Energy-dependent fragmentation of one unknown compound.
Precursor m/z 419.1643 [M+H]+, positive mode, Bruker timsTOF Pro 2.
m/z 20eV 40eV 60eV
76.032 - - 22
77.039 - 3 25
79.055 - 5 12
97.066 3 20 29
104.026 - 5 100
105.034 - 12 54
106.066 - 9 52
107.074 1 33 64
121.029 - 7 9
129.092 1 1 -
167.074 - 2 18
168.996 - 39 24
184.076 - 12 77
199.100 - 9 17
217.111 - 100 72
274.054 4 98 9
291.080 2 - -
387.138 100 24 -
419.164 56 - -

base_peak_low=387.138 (C20H23N2O4S+); base_peak_high=104.026 (C7H4O+)
1. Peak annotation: 387.138 C20H23N2O4S+, 274.054 C14H12NO3S+, 217.111 C13H15NO2+, 184.076 C12H10NO+, 168.996 C7H5O3S+, 107.074 C7H9N+, 106.066 C7H8N+, 105.034 C7H5O+
2. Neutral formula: C21H26N2O5S
3. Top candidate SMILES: COCC(NC(=O)c1cccc(S(=O)(=O)N(C)c2ccccc2)c1)C1CCCO1
